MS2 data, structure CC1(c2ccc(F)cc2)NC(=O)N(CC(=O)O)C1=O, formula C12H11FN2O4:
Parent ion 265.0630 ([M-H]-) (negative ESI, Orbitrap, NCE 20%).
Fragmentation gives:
{164.0507, 11} {206.0485, 45} {207.0564, 8} {221.0719, 80} {265.0616, 100}
